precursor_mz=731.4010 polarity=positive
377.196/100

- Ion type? [2M+Na]+
- Mass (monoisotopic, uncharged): 354.2056
- Which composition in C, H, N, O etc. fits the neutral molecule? C20H26N4O2
- Instrument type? Bruker timsTOF Pro 2
- CE: 60 eV
- Collision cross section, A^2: 283.8
